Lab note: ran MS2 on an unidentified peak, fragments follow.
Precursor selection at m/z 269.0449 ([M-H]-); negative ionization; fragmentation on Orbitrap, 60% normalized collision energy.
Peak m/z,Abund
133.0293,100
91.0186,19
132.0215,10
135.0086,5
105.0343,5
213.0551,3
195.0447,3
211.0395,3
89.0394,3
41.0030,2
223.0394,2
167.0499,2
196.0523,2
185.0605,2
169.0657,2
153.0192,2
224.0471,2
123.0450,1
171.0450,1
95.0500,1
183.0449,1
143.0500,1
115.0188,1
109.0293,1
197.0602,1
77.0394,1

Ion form [M-H]-; neutral M computed as 269.0449 + 1.0073 = 270.0522.
18 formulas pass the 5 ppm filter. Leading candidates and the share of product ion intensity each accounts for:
C9H11N4O4P +1.4 ppm, 93%
C13H12F2O2S -1.6 ppm, 97%
C15H10O5 -2.4 ppm, 100%
C8H7FN6O4 +3.3 ppm, 92%
Formula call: C15H10O5 | -2.4 ppm | RDBE 11
Product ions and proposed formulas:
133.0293 C8H5O2-, loss of C7H4O3
132.0215 C8H4O2-, loss of C7H5O3
91.0186 C6H3O-, loss of C9H6O4
The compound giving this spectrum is 7,3',4'-Trihydroxyflavone, C15H10O5, SMILES O=c1cc(-c2ccc(O)c(O)c2)oc2cc(O)ccc12.
NPClassifier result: Shikimates and Phenylpropanoids > Flavonoids > Flavones
Occurrence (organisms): Vicia faba, Trigonella foenum-graecum, among others
